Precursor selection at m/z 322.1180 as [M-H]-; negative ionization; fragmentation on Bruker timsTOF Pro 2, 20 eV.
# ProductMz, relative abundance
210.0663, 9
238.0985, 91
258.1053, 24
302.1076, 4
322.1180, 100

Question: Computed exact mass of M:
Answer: 323.1245
Question: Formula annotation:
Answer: C16H16F3N3O
Question: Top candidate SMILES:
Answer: O=C(CC(F)(F)F)Nc1cccc(-c2cn3c(n2)CCCC3)c1
